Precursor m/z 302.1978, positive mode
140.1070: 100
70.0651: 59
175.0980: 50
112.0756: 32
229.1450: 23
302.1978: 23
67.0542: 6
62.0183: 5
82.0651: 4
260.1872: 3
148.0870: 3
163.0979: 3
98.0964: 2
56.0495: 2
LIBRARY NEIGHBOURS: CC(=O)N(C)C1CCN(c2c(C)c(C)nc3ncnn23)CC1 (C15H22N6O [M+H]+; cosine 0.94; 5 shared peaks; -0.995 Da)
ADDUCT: [M+H]+
NEUTRAL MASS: 301.1903
FORMULA: C16H23N5O
SMILES: CC(=O)N(C)C1CCN(c2cc(C)nc3cc(C)nn23)CC1
INSTRUMENT: Orbitrap ID-X
COLLISION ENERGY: NCE 45
